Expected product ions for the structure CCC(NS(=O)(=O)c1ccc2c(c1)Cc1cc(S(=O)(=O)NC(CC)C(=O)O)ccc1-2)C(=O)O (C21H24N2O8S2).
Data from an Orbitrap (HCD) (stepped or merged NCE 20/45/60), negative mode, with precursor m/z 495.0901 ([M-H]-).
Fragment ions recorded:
tall (above 30% of base peak) | 63.962, 181.064, 229.031, 245.026, 260.037, 292.993, 308.004, 495.087
